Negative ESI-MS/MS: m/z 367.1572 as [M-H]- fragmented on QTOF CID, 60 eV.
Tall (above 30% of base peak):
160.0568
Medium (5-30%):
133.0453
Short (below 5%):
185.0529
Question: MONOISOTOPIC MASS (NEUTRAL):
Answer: 368.1649
Question: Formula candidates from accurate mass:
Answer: C20H21FN4O2 (-1.0 ppm), C23H20N4O (+2.1 ppm), C16H27ClF2N2O3 (-9.1 ppm); 69 CHNOPSFCl formulas within 10 ppm
Question: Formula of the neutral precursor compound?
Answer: C20H21FN4O2
Question: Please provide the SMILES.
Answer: c1cn(CC2CC(O)C(NC(=O)c3c[nH]cc3-c3ccc(F)cc3)C2)cn1
